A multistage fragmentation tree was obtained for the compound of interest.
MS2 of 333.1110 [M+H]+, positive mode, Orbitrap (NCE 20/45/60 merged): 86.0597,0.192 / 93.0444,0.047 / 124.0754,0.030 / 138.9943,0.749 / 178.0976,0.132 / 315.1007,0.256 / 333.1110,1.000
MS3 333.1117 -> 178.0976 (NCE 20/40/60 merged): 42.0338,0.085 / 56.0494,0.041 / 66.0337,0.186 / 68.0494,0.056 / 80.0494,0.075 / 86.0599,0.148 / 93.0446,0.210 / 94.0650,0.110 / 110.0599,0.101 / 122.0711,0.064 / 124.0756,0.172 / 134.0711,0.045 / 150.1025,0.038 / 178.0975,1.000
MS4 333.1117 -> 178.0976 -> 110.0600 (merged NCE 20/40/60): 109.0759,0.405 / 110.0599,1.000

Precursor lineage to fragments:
C16H18ClN4O2+ -(C7H6ClNO)-> C9H12N3O+
- So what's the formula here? C16H17ClN4O2
- Structural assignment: c1(C(=O)NCc2nccc(N3CCOCC3)n2)ccccc1Cl
